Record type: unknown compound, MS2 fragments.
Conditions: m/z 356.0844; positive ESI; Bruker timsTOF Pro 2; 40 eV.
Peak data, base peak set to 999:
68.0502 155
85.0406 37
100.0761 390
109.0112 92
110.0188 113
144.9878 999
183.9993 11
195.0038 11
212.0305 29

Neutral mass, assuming [M+H]+: 356.0844 - 1.0073 = 355.0771 Da.
Accurate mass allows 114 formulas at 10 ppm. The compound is C15H18ClN3O3S (+3.9 ppm, 8 rings plus double bonds).
Taking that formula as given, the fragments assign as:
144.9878 C6H6ClS+, loss of C9H13N3O3
110.0188 C6H6S+, loss of C9H13ClN3O3
109.0112 C6H5S+, loss of C9H14ClN3O3
100.0761 C5H10NO+, loss of C10H9ClN2O2S
85.0406 C3H5N2O+, loss of C12H14ClNO2S
68.0502 C4H6N+, loss of C11H13ClN2O3S
We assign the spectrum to 2-(5-chlorothiophen-2-yl)-1-[(2R,4S)-4-methoxy-2-(5-methyl-1,3,4-oxadiazol-2-yl)pyrrolidin-1-yl]propan-1-one, formula C15H18ClN3O3S, SMILES COC1CC(c2nnc(C)o2)N(C(=O)C(C)c2ccc(Cl)s2)C1.
